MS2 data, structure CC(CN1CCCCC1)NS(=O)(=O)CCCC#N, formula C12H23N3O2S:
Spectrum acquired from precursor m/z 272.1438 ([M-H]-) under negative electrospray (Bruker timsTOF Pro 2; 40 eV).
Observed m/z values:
63.962	134	O2S-
64.969	186	HO2S-
78.973	49	HNO2S-
78.986	90	CH3O2S-
93.000	67	C2H5O2S-
93.997	200	CH4NO2S-
105.996	289	C2H4NO2S-
120.012	36	C3H6NO2S-
205.102	364	C8H17N2O2S-
219.117	999	C9H19N2O2S-
231.116	41	C10H19N2O2S-
